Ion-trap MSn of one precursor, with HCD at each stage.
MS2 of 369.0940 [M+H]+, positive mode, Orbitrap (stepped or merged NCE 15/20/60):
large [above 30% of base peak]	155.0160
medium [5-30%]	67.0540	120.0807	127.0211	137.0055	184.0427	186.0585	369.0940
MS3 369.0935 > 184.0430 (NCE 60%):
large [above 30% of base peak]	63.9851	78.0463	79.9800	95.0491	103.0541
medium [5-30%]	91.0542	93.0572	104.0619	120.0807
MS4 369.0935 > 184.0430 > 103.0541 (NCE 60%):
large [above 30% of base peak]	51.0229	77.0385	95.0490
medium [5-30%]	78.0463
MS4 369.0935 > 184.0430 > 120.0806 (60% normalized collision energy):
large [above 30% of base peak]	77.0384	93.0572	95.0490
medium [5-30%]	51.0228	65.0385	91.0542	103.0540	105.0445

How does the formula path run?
C16H21N2O4S2+ -(C8H11NO2S)-> C8H10NO2S+ -(H3NO2S)-> C8H7+
Formula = C16H20N2O4S2
Smiles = Cc1sc(C(=O)O)cc1CN(C)C(C)c1ccc(S(N)(=O)=O)cc1
